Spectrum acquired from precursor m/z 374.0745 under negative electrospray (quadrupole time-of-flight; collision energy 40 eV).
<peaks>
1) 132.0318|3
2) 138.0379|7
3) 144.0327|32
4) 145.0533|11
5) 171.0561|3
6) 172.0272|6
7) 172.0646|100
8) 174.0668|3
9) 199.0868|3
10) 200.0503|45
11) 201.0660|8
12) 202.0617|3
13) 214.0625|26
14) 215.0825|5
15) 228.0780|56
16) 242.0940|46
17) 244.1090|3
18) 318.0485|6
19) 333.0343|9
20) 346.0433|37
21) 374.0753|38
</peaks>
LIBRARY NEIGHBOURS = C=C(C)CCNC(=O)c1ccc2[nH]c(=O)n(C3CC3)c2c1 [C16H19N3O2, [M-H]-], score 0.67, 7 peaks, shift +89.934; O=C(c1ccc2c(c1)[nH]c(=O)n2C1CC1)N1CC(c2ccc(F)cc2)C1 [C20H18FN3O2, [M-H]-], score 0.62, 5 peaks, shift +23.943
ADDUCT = [M-H]-
FORMULA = C18H18ClN3O2S
FRAGMENTS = 346.0433 C16H13ClN3O2S-; 242.0940 C13H12N3O2-; 228.0780 C12H10N3O2-
NEUTRAL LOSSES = C2H4 (ethylene) to 346.0433
SMILES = CCN(Cc1ccc(Cl)s1)C(=O)c1ccc2[nH]c(=O)n(C3CC3)c2c1
NAME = N-[(5-chlorothiophen-2-yl)methyl]-3-cyclopropyl-N-ethyl-2-oxo-2,3-dihydro-1H-1,3-benzodiazole-5-carboxamide
